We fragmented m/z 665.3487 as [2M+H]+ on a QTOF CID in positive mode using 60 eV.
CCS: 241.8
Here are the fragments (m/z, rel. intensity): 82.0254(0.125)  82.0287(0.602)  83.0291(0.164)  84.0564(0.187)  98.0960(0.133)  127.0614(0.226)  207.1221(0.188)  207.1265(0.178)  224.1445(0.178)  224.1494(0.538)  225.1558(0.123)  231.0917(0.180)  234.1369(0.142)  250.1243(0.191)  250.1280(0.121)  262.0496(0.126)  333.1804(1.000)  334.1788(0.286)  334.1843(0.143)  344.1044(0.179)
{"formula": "C14H20N8O2", "smiles": "Cn1nncc1C(=O)NC1CCCCC1NC(=O)c1cnnn1C"}
